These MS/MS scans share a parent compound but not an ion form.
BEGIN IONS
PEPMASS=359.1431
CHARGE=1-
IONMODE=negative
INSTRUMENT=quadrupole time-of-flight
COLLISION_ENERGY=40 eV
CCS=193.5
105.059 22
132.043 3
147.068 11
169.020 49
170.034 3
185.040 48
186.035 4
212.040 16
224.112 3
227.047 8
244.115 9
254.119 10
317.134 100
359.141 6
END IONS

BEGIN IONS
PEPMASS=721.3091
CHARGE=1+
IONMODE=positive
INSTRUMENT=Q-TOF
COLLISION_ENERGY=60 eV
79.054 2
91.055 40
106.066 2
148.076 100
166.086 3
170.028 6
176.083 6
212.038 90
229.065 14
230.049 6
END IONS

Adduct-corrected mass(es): 360.1504 from 359.1431 as [M-H]-, 360.1509 from 721.3091 as [2M+H]+.
1. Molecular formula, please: C19H24N2O3S
2. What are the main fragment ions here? from the [2M+H]+ precursor, 212.038 C9H10NO3S+, 170.028 C7H8NO2S+, 148.076 C9H10NO+, 91.055 C7H7+
3. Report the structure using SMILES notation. CC(=O)Nc1cc(S(=O)(=O)NC(C)CCc2ccccc2)ccc1C
